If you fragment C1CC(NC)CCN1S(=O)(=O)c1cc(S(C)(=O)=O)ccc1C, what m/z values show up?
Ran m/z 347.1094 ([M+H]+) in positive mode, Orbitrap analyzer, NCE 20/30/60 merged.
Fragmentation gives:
S [> 30 %]: 107.049,262.020 [C9H12NO4S2+],316.068 [C13H18NO4S2+],347.109 [C14H23N2O4S2+]
M [5–30 %]: 90.046 [C7H6+],169.032 [C8H9O2S+],187.042,197.038,232.994 [C8H9O4S2+]
W [≤ 5 %]: 55.054 [C4H7+],82.065 [C5H8N+],83.073 [C5H9N+]
